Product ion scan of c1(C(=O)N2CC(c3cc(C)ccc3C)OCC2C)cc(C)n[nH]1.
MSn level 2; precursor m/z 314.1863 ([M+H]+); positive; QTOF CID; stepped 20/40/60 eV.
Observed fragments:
strong (>30%): 166.0983 [C8H12N3O+] 109.0403 [C5H5N2O+]
medium (5-30%): 314.1873 [C18H24N3O2+] 256.1453 [C15H18N3O+] 206.1549 [C13H20NO+] 188.1444 [C13H18N+] 167.0878 148.1131 [C10H14N+] 131.0827 119.0862 [C9H11+] 108.0564 [C5H6N3+]
weak (<5%): 213.1398 146.0971 [C10H12N+] 144.0824 [C10H10N+] 129.0705 [C10H9+] 91.0548 [C7H7+]
Ion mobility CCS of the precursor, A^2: 168.8
